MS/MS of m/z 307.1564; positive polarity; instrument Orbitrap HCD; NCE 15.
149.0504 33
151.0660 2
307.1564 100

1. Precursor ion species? [M+H-2H2O]+
2. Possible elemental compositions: C17H27ClN2O3 (-2.2 ppm), C17H30Cl2F2 (+2.9 ppm), C18H22N4O3 (+3.1 ppm); 23 CHNOPSFCl formulas within 5 ppm
3. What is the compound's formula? C18H22N4O3
